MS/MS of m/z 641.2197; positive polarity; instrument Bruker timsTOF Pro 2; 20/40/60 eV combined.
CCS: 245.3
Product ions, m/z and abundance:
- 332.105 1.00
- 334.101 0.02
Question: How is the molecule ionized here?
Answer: [2M+Na]+
Question: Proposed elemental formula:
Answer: C14H19N3O3S
Question: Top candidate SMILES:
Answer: CC(=O)NC(CC(=O)N1CCC(C(N)=O)C1)c1cccs1
